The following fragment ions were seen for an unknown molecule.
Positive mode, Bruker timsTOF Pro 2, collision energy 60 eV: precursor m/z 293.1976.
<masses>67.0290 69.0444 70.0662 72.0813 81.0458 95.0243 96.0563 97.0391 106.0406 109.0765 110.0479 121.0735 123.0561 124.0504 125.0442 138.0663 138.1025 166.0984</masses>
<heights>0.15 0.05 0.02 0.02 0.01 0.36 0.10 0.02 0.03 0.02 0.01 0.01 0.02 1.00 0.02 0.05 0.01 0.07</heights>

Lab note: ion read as [M+H]+, so M = 293.1976 - 1.0073 = 292.1903 Da.
Formula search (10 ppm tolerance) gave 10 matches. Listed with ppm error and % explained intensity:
C8H24N10S -1.0 ppm, 25%
C15H24N4O2 +1.4 ppm, 100%
C10H25ClN8 +4.3 ppm, 81%
C13H29N2O3P -4.3 ppm, 71%
C13H23F3N4 +9.7 ppm, 74%
Since C15H24N4O2 explains more fragment intensity than any rival, it was chosen (+1.4 ppm, RDBE 6).
Going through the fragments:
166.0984 C8H12N3O+, loss of C7H13NO
95.0243 C4H3N2O+, loss of C11H22N2O
69.0444 C3H5N2+, loss of C12H20N2O2
67.0290 C3H3N2+, loss of C12H22N2O2
Assign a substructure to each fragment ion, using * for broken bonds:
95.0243 *Oc1cncc(*)n1
Our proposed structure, CCCN(CC(N)=O)c1cncc(OCC2CCCC2)n1, matches the formula C15H24N4O2.
